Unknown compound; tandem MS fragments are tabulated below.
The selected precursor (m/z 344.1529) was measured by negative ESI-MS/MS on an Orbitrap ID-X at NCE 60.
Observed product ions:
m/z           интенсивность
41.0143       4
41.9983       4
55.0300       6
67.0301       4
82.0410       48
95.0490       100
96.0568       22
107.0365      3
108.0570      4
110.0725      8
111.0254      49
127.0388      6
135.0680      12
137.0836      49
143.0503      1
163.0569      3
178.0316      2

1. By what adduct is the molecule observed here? [M-H]-
2. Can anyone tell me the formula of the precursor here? C17H19FN5O2-
3. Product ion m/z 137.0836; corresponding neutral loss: C11H10FNO2
4. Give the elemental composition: C17H20FN5O2
5. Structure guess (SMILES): C1Cn2nc(C)nc2CN1C(=O)NC1CCCOc2cc(F)ccc21
